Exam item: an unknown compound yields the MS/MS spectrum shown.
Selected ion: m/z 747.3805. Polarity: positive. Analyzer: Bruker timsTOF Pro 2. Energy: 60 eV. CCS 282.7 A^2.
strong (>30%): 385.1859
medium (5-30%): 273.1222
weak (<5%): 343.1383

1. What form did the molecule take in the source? [2M+Na]+
2. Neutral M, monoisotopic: 362.1954
3. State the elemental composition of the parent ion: C36H52N8NaO8+
4. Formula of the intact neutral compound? C18H26N4O4
5. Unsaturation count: 8
6. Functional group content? amide
7. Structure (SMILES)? C(C)(C)c1noc(C(NC(=O)c2cc(C(C)C)on2)C2CCOCC2)n1
8. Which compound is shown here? N-[(oxan-4-yl)[3-(propan-2-yl)-1,2,4-oxadiazol-5-yl]methyl]-5-(propan-2-yl)-1,2-oxazole-3-carboxamide
